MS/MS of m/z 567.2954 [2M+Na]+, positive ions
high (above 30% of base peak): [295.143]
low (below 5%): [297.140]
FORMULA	C16H20N2O2
INSTRUMENT	Bruker timsTOF Pro 2
COLLISION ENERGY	20/40/60 eV combined
CCS	242.2
